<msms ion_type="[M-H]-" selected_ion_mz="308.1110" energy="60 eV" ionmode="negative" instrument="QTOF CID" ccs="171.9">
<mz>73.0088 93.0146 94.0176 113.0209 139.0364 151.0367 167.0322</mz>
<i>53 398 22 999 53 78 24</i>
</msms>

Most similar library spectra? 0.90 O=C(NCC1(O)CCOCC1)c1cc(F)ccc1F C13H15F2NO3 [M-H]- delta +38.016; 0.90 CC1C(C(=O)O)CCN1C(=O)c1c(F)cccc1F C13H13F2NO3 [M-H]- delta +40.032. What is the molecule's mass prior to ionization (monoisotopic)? 309.1176. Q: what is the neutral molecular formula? C16H17F2NO3. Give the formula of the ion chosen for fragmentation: C16H16F2NO3-. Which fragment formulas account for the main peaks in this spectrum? 151.0367 C9H5F2-, 139.0364 C8H5F2-, 113.0209 C6H3F2-, 93.0146 C6H2F-, 73.0088 C6H-. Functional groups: amide; alcohol; benzene ring; furan; aryl fluoride. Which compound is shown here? N-{2-[(3,4-difluorophenyl)methyl]-3-hydroxypropyl}-3-methylfuran-2-carboxamide. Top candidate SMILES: C(O)C(CNC(=O)c1occc1C)Cc1ccc(F)c(F)c1.
